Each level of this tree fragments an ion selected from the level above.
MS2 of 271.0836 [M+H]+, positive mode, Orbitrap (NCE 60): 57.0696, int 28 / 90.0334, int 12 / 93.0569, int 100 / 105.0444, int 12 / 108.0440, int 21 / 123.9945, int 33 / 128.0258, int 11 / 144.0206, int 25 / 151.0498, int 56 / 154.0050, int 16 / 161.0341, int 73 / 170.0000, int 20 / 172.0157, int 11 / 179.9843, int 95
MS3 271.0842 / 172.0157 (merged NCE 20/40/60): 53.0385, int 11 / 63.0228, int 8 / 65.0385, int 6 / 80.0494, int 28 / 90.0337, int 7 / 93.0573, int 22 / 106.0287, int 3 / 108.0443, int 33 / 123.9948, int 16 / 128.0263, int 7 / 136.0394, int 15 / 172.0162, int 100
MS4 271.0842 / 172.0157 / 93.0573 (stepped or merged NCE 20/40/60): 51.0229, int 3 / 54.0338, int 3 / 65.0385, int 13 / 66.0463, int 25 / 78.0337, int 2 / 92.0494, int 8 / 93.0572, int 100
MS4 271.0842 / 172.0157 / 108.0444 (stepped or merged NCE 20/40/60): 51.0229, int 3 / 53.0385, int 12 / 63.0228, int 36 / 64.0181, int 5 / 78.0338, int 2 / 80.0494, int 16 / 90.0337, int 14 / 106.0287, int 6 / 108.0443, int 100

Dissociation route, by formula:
C12H16ClN2O3+, minus C5H9NO gives C7H7ClNO2+, minus CClO2 gives C6H7N+
C12H16ClN2O3+, minus C5H9NO gives C7H7ClNO2+, minus CHClO gives C6H6NO+
{"formula": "C12H15ClN2O3", "smiles": "CC(C)(C)NC(=O)Nc1cc(C(=O)O)ccc1Cl"}
